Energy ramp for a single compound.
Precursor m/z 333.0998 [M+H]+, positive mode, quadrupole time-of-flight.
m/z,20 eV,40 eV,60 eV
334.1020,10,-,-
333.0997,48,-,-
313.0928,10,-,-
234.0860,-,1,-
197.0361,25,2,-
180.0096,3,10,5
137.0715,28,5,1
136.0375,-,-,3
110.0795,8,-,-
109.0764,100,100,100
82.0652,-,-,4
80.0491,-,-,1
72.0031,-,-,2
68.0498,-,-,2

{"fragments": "313.0928 C13H15F2N4OS+; 197.0361 C6H8F3N2S+; 137.0715 C7H9N2O+; 109.0764 C6H9N2+", "formula": "C13H15F3N4OS", "smiles": "Cc1csc(C(NC(=O)Cc2cnn(C)c2C)C(F)(F)F)n1"}
